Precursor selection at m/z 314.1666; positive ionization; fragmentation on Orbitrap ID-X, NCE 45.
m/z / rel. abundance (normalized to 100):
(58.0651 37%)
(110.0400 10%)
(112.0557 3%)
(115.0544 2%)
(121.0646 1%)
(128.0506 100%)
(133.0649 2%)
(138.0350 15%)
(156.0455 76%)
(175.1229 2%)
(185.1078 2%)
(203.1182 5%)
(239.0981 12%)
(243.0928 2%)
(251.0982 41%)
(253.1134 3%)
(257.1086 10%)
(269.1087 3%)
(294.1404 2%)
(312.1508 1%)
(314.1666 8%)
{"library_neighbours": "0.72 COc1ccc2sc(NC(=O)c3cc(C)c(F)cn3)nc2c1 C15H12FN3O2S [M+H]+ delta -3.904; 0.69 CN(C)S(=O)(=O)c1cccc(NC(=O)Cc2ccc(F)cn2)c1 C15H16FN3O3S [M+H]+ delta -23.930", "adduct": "[M+H]+", "candidate_formulas": "C18H20FN3O (+0.9 ppm), C20H24ClN (-1.3 ppm), C11H28N3O3PS (+1.4 ppm), C10H27N5O2S2 (-4.1 ppm), C8H21F2N9S (-4.9 ppm); 14 CHNOPSFCl formulas within 5 ppm", "formula": "C18H20FN3O", "smiles": "C(=O)(Nc1cccc2c1CCN(CC)C2)c1ccc(F)c(C)n1"}
